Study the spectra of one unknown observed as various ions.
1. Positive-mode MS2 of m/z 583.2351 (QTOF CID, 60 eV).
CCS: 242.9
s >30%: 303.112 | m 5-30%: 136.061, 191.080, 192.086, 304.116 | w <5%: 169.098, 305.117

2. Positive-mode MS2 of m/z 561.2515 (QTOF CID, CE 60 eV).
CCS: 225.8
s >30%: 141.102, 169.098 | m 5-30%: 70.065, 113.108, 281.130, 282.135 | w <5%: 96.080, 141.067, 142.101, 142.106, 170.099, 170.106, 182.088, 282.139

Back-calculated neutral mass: 280.1229 from 583.2351 as [2M+Na]+; 280.1221 from 561.2515 as [2M+H]+.
FORMULA: C14H17FN2O3
FRAGMENTS: from the [2M+Na]+ precursor, 303.112 C14H17FN2NaO3+
SMILES: CCN1CCN(CCOc2ccccc2F)C(=O)C1=O
